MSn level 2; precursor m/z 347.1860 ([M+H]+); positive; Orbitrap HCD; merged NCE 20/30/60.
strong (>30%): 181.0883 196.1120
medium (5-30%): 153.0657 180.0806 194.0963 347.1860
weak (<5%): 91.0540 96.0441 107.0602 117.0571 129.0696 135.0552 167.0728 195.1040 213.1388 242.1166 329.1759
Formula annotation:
C21H22N4O
Can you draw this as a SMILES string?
C1CCc2[nH]nc(C(=O)NC(Cc3ccc(C)cc3)c3ccccn3)c21
